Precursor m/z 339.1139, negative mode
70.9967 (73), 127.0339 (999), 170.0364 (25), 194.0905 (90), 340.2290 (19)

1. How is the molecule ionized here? [M+HCOO]-
2. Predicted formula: C13H18N4O2S
3. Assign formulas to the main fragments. 127.0339 C5H7N2S-
4. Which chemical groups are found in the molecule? urea, thiazole
5. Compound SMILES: Cc1ncsc1CNC(=O)NC(C)c1c(C)noc1C
6. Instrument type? Bruker timsTOF Pro 2
7. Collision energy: 40 eV
8. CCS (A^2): 179.0
